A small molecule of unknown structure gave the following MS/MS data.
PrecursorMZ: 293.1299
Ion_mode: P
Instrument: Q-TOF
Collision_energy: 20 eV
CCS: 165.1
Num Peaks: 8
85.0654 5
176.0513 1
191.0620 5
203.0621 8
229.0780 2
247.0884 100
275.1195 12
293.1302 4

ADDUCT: [M+H]+
PRECURSOR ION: C15H18FN2O3+
FRAGMENTS: 275.1195 C15H16FN2O2+, 247.0884 C13H12FN2O2+, 203.0621 C11H8FN2O+, 191.0620 C10H8FN2O+, 85.0654 C5H9O+
NEUTRAL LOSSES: H2O (water) to 275.1195, C2H6O (ethanol) to 247.0884
FORMULA: C15H17FN2O3
SMILES: c1(=O)ccc(-c2ccccc2F)nn1CC(O)COCC
